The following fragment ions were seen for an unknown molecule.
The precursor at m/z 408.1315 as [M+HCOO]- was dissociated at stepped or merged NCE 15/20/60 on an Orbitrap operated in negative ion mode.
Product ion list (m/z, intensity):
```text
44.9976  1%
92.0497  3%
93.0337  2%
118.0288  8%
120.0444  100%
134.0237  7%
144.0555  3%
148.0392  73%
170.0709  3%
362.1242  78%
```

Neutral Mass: 363.1331
Precursor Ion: C20H18N5O5-
Fragments: 362.1242 C19H16N5O3-
Neutral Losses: CH2O2 (formic acid from the adduct) to 362.1242
Formula: C19H17N5O3
Rdbe: 14
Groups: amide; benzene ring; pyridine; pyrazole
Smiles: Cn1nc(-c2cccnc2)cc1CNC(=O)Cn1c(=O)oc2ccccc21
